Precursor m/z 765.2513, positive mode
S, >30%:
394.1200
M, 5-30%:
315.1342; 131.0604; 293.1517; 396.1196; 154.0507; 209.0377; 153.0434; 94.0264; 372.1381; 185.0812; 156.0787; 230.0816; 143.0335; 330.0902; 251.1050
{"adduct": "[2M+Na]+", "neutral_mass": "371.1304", "formula": "C19H21N3O3S", "fragments": "209.0377 C9H9N2O2S+; 156.0787 C9H11NNa+; 131.0604 C8H7N2+", "smiles": "CC(C)N(C(=O)CN(c1cccc(C#N)c1)S(C)(=O)=O)c1ccccc1", "instrument": "Bruker timsTOF Pro 2", "collision_energy": "60 eV", "ccs": "262.2"}
